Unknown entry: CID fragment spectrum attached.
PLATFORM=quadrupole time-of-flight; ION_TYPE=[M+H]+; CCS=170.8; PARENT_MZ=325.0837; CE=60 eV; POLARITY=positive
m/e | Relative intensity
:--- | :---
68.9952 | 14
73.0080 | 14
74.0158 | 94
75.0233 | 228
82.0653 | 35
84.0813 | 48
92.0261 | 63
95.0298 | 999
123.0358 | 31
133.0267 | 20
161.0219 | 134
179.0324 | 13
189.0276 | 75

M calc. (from [M+H]+): 325.0837 - 1.0073 = 324.0764 Da
Candidates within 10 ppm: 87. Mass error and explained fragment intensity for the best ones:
C12H13ClF4N4 -0.2 ppm, 100%
C10H9F5N6O +1.9 ppm, 100%
C12H15F3N2O3S +2.7 ppm, 100%
Spectrum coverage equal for C12H15F3N2O3S and C12H13ClF4N4. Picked C12H15F3N2O3S, +2.7 ppm, RDBE 5.
Product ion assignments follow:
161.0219 C7H4F3O+, loss of C5H12N2O2S
92.0261 C6H4O+, loss of C6H12F3N2O2S
84.0813 C5H10N+, loss of C7H6F3NO3S
82.0653 C5H8N+, loss of C7H8F3NO3S
75.0233 C6H3+, loss of C6H13F3N2O3S
In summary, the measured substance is NCC1CCCN1S(=O)(=O)c1cccc(OC(F)(F)F)c1, of composition C12H15F3N2O3S.
Exact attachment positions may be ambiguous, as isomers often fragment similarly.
